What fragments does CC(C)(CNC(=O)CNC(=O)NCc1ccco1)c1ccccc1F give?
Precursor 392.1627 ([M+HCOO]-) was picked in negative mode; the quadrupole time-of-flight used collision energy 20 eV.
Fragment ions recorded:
96.044 20 C5H6NO-
146.098 201
179.047 670 C8H7N2O3-
203.119 524 C12H15N2O-
223.125 435 C12H16FN2O-
326.151 177 C18H20N3O3-
346.158 999 C18H21FN3O3-
